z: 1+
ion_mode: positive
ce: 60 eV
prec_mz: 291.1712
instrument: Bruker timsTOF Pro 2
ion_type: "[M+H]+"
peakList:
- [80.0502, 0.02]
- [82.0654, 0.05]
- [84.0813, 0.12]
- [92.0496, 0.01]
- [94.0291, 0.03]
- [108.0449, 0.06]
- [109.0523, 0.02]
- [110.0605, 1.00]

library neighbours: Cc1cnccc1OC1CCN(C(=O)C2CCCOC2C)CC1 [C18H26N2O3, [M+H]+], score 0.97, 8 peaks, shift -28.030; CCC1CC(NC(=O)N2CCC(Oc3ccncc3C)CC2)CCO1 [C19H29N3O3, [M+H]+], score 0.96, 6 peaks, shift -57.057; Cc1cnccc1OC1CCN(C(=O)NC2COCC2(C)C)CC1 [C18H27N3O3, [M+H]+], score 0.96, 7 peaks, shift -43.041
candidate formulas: C16H22N2O3 (+3.0 ppm), C14H19FN6 (-5.5 ppm), C16H22F4 (-6.3 ppm), C13H26N2O3S (-8.6 ppm); 15 CHNOPSFCl formulas within 10 ppm
formula: C16H22N2O3
fragments: 110.0605 C6H8NO+; 108.0449 C6H6NO+; 94.0291 C5H4NO+; 84.0813 C5H10N+; 82.0654 C5H8N+
diagnostic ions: 84.0813 = tetrahydropyridinium (piperidine type)
smiles: Cc1cnccc1OC1CCN(C(=O)C2CCOC2)CC1
